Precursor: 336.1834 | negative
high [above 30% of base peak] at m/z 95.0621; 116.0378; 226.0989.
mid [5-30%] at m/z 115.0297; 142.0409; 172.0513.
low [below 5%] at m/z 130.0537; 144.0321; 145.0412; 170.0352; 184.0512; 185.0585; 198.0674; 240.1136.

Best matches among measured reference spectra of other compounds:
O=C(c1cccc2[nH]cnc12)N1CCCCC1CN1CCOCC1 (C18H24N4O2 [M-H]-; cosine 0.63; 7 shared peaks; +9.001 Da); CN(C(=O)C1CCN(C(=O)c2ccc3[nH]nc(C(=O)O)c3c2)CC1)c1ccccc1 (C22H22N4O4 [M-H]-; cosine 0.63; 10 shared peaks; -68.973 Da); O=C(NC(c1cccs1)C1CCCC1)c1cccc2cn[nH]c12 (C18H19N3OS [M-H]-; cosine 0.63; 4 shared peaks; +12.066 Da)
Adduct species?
[M-H]-
Monoisotopic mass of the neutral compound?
337.1903
Neutral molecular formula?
C19H23N5O
SMILES:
Cc1cc(C)n(CC2CCCCN2C(=O)c2ccc3[nH]cnc3c2)n1
Instrument:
Bruker timsTOF Pro 2
CE:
60 eV
CCS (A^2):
183.5
